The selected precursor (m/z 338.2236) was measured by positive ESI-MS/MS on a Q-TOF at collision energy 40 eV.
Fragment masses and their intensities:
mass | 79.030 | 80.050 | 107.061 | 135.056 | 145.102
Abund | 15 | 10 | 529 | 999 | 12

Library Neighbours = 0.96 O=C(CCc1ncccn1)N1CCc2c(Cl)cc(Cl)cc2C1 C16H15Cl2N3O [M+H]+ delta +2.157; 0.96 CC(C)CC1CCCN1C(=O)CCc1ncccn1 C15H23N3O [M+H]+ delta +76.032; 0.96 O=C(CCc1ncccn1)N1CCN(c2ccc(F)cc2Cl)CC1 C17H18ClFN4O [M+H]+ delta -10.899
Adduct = [M+H]+
Candidate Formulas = C21H27N3O (+2.7 ppm), C20H32ClNO (-2.7 ppm), C18H31N3OS (-7.3 ppm); 17 CHNOPSFCl formulas within 10 ppm
Formula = C21H27N3O
Fragments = 135.056 C7H7N2O+; 107.061 C6H7N2+
Groups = amide; benzene ring; piperidine
Smiles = c1cnc(CCC(=O)N2CCCCC2c2ccc(C(C)C)cc2)cn1
